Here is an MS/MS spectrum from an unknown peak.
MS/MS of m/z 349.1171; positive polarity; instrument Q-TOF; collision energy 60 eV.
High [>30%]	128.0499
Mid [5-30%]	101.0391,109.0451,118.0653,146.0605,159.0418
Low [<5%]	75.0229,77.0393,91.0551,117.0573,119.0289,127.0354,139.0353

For [M+H]+ the neutral molecule weighs 349.1171 - 1.0073 = 348.1098.
Mass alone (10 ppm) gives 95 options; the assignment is C18H15F3N2O2, error +3.6 ppm, RDBE 11.
Working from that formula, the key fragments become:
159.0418 C8H6F3+, loss of C10H10N2O2
146.0605 C9H8NO+, loss of C9H8F3NO
128.0499 C9H6N+, loss of C9H10F3NO2
118.0653 C8H8N+, loss of C10H8F3NO2
117.0573 C8H7N+, loss of C10H9F3NO2
109.0451 C7H6F+, loss of C11H10F2N2O2
101.0391 C8H5+, loss of C10H11F3N2O2
Answer: C18H15F3N2O2, O=C1CC(C(=O)NCc2ccc(C(F)(F)F)cc2)c2ccccc2N1
